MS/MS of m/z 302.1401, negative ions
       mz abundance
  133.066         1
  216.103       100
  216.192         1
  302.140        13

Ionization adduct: [M-H]-
Formula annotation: C17H21NO4
Assign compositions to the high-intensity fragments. 216.103 C13H14NO2-
Ring/double-bond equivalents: 8
Anyone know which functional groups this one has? carboxylic acid; amide; benzene ring
Canonical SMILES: CC(CN(C(=O)c1ccc2c(c1)CCOC2)C1CC1)C(=O)O
State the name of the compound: 3-[N-cyclopropyl-1-(3,4-dihydro-1H-2-benzopyran-6-yl)formamido]-2-methylpropanoic acid
Which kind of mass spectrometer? Bruker timsTOF Pro 2
CE: 20 eV
Collision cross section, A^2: 175.7
